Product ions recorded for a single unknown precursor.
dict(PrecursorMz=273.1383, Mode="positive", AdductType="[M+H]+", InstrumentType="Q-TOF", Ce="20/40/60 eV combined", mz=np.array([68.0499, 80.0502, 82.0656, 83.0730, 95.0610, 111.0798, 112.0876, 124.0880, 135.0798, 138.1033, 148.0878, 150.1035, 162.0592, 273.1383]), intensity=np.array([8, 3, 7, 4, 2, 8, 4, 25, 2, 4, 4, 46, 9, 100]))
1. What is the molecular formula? C11H20N4O2S
2. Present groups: sulfone; secondary amine
3. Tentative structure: C(CNC1CCc2nc(CC)nn2C1)S(C)(=O)=O
4. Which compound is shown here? 2-ethyl-N-(2-methanesulfonylethyl)-5H,6H,7H,8H-[1,2,4]triazolo[1,5-a]pyridin-6-amine
